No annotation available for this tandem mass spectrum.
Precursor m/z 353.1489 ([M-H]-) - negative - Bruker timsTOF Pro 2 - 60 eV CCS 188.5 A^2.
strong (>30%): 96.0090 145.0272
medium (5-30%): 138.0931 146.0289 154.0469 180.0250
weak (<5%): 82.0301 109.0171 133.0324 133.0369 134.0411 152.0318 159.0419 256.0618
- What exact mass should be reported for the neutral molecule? 354.1555
- Parent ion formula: C18H20F3N2O2-
- Assign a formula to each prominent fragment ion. 154.0469 C8H6F2N-; 145.0272 C7H4F3-; 96.0090 C4H2NO2-
- State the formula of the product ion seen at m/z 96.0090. C4H2NO2-
- For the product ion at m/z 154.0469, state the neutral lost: C10H14FNO2
- Formula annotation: C18H21F3N2O2
- What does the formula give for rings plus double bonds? 8
- Detected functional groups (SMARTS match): amide; lactam; benzene ring; trifluoromethyl
- Output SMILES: O=C(NCc1ccc(C(F)(F)F)cc1)C1CC(=O)N(C2CCCC2)C1
